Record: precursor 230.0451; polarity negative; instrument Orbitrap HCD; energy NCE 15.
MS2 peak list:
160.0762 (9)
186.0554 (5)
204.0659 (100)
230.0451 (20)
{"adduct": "[M-H]-", "precursor_ion": "C12H8NO4-", "formula": "C12H9NO4", "rdbe": "9", "groups": "carboxylic acid, imide, benzene ring", "smiles": "c12ccc(C(=O)O)cc1C(=O)N(CC=C)C2=O"}
